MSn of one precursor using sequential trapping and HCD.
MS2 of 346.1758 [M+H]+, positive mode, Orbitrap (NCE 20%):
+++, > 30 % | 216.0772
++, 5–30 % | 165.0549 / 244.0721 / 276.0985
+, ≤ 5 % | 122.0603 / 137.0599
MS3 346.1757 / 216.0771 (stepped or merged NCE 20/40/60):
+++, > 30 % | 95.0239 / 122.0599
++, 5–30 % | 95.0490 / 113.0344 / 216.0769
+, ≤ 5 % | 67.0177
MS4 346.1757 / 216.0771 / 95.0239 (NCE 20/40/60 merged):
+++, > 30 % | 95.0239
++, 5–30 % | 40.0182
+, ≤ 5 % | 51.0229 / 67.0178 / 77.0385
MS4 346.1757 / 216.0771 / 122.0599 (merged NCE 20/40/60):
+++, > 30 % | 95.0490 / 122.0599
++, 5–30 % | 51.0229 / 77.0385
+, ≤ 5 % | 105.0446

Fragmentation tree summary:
C18H24N3O4+, minus C7H14O2 gives C11H10N3O2+, minus C7H7NO gives C4H3N2O+
C18H24N3O4+, minus C7H14O2 gives C11H10N3O2+, minus C4H2N2O gives C7H8NO+
- Which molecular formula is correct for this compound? C18H23N3O4
- SMILES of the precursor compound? c1(O)cccc(C(NC(=O)c2ccnn2C(CC)CC)C(=O)OC)c1
